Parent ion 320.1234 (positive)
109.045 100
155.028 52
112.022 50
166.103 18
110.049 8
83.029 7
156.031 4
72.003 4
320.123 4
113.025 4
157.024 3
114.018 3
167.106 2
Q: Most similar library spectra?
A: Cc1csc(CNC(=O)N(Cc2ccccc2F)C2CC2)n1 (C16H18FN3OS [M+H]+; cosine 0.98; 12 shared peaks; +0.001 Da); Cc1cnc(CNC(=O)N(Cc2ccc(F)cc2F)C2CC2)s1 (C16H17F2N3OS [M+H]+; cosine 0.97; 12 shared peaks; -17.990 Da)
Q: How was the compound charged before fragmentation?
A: [M+H]+
Q: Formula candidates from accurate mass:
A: C12H21ClF3NO3 (-0.3 ppm), C11H21F3NO4P (+0.3 ppm), C16H18FN3OS (+2.1 ppm); 48 CHNOPSFCl formulas within 10 ppm
Q: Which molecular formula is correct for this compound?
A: C16H18FN3OS
Q: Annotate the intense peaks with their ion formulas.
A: 166.103 C10H13FN+; 155.028 C6H7N2OS+; 112.022 C5H6NS+; 109.045 C7H6F+
Q: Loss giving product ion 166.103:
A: C6H6N2OS
Q: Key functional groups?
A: urea; benzene ring; thiazole; aryl fluoride
Q: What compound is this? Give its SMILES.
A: Cc1csc(CNC(=O)N(Cc2ccc(F)cc2)C2CC2)n1
Q: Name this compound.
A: 1-cyclopropyl-1-[(4-fluorophenyl)methyl]-3-[(4-methyl-1,3-thiazol-2-yl)methyl]urea
Q: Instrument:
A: Bruker timsTOF Pro 2
Q: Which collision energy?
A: 20/40/60 eV combined
Q: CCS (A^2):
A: 173.4
